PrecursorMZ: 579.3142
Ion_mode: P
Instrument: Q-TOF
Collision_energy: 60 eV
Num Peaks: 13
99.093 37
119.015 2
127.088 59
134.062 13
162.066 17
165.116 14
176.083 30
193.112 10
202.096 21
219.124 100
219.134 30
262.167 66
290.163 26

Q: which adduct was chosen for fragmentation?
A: [2M+H]+
Q: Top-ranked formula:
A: C14H19N5O2
Q: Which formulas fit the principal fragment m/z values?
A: 262.167 C13H20N5O+; 219.124 C11H15N4O+; 176.083 C9H10N3O+; 127.088 C6H11N2O+; 99.093 C5H11N2+
Q: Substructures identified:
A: lactam; tertiary amine; piperazine; pyrazole
Q: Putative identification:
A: 4-{[3-(1,5-dimethyl-1H-pyrazol-4-yl)-1,2-oxazol-5-yl]methyl}-3-methylpiperazin-2-one
Q: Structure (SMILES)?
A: Cc1c(-c2cc(CN3CCNC(=O)C3C)on2)cnn1C
